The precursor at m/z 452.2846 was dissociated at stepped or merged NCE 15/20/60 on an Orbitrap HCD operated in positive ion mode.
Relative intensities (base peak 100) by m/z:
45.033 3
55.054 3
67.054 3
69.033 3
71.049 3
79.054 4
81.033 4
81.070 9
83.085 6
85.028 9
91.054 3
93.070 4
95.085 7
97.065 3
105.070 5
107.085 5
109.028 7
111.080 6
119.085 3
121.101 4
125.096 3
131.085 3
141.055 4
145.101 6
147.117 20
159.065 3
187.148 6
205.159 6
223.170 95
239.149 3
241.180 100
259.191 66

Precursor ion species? [M+NH4]+. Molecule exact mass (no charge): 434.2516. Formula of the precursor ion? C21H42NO9+. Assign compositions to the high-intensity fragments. 259.191 C14H27O4+; 241.180 C14H25O3+; 223.170 C14H23O2+; 147.117 C11H15+; 109.028 C6H5O2+; 95.085 C7H11+; 85.028 C4H5O2+; 81.070 C6H9+. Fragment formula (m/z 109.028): C6H5O2+. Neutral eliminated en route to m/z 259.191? C7H15NO5. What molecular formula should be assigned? C21H38O9. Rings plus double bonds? 3. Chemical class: Fatty Acyls / Fatty acyl glycosides. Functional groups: carboxylic acid; ketone; alcohol; methoxy; glycoside. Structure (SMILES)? COCC1OC(OC(CCCCCC(C)=O)CCCCCC(=O)O)C(O)C(O)C1O.
